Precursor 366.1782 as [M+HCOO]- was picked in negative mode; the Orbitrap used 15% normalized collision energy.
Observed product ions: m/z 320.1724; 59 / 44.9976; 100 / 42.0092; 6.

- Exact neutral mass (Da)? 321.1801
- Formula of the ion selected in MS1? C16H24N5O5-
- Peak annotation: 320.1724 C15H22N5O3-
- How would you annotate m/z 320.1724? C15H22N5O3-
- Which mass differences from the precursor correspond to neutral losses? CH2O2 (formic acid from the adduct) to 320.1724
- What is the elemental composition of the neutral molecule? C15H23N5O3
- What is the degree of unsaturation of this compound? 7
- Groups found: methoxy; benzene ring
- Inferred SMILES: CCCCn1nnnc1NCc1ccc(OC)c(OC)c1OC
